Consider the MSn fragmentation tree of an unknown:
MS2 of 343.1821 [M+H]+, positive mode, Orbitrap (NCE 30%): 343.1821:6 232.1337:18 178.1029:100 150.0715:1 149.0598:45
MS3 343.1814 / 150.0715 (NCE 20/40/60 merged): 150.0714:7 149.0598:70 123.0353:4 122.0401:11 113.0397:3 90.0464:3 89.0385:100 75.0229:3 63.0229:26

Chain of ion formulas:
C20H24FN2O2+, minus C11H15NO2 gives C9H9FN+
Q: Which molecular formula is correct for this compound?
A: C20H23FN2O2
Q: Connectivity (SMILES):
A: COCc1ccc(C(=O)NC2CCCN(c3ccccc3F)C2)cc1
